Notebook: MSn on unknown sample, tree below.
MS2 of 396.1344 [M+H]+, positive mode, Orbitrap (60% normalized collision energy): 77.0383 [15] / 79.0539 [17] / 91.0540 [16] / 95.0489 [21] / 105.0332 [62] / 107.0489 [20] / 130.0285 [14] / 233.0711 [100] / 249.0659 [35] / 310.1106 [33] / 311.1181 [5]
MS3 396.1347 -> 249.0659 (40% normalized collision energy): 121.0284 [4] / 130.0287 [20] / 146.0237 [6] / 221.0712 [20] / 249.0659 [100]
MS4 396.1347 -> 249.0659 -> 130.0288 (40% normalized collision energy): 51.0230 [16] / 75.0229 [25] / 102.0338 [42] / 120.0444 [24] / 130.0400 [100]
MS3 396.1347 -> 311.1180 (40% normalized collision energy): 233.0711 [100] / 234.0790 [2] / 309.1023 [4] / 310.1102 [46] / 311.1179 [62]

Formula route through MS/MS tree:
C24H18N3O3+ -(C9H9NO)-> C15H9N2O2+ -(C7H5NO)-> C8H4NO+
C24H18N3O3+ -(C3H3NO2)-> C21H15N2O+
Formula: C24H17N3O3
Smiles: c12ccccc1C(=O)N(C)C1(OC1c1ccccc1)c1nc3ccccc3c(=O)n1-2
